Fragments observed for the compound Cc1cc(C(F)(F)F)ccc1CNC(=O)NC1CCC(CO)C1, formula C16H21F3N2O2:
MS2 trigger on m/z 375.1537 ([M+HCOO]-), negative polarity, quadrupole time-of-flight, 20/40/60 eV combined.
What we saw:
0-5%: 112.076 [C6H10NO-]	140.071 [C7H10NO2-]	188.068 [C9H9F3N-]. 5-30%: 159.042 [C8H6F3-]	168.063 [C9H8F2N-]	186.053 [C9H7F3N-]	214.049 [C10H7F3NO-]	309.142 [C16H19F2N2O2-]. 30-100%: 329.148 [C16H20F3N2O2-]	375.154.
CCS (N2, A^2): 188.1
